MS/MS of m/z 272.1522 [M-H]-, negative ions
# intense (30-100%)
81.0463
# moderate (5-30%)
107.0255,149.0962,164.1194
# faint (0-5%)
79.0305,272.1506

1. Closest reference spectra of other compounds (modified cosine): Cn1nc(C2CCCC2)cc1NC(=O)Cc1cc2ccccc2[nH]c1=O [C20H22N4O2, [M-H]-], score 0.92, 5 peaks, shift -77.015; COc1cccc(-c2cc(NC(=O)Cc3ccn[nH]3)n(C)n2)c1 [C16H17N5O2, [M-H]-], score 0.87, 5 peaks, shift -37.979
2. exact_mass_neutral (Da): 273.1590
3. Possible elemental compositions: C14H19N5O (+1.9 ppm), C11H20FN5O2 (-2.3 ppm), C12H24N3O2P (-4.2 ppm); 9 CHNOPSFCl formulas within 10 ppm
4. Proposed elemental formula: C14H19N5O
5. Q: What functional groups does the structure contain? amide; pyrazole
6. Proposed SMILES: Cn1nc(C2CCCC2)cc1NC(=O)Cc1ccn[nH]1
7. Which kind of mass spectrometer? Bruker timsTOF Pro 2
8. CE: 40 eV
9. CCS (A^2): 172.7
